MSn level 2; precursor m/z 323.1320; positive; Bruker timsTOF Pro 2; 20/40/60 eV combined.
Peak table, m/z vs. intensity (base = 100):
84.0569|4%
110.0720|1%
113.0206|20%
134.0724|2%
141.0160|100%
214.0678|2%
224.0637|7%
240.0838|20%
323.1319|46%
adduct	[M+H]+
formula	C15H16F2N4O2
smiles	c1nnc(C2CC(OC)CN2C(=O)c2cc(F)ccc2F)n1C
